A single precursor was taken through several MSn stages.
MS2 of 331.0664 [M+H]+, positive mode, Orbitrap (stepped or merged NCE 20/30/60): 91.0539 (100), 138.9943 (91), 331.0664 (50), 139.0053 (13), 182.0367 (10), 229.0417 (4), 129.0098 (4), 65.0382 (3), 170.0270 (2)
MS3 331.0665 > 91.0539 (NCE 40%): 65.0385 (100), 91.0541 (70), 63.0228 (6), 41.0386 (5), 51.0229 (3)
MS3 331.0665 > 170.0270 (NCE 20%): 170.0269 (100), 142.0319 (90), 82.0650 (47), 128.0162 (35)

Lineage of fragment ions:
C17H16ClN2OS+ -(C10H9ClN2OS)-> C7H7+
Question: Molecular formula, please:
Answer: C17H15ClN2OS
Question: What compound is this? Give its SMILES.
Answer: O=C(c1ccccc1Cl)N1CCN=C1SCc1ccccc1
